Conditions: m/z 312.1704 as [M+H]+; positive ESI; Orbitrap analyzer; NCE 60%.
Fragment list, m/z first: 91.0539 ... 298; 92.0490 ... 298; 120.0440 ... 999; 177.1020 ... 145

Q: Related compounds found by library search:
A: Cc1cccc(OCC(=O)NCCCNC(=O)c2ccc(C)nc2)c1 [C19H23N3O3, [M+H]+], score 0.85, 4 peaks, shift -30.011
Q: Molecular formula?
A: C18H21N3O2
Q: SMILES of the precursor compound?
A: Cc1ccc(C(=O)NCCCNC(=O)Cc2ccccc2)cn1
